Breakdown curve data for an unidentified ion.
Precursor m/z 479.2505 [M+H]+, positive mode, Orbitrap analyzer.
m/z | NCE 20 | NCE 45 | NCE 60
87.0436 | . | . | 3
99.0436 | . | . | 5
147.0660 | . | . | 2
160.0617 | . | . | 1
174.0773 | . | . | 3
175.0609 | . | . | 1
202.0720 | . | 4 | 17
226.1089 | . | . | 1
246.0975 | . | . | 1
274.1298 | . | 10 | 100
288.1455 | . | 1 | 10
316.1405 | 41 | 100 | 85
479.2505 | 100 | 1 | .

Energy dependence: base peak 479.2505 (C24H31N8O3+) at low CE -> 274.1298 (C13H16N5O2+) at high CE.
- List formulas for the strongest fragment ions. 316.1405 C15H18N5O3+; 274.1298 C13H16N5O2+; 202.0720 C9H8N5O+
- Based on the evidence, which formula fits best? C24H30N8O3
- Predicted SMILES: O=C(CCc1nnc2ccc(N3CCC4(CC3)OCCO4)nn12)N1CCN(c2ccccn2)CC1
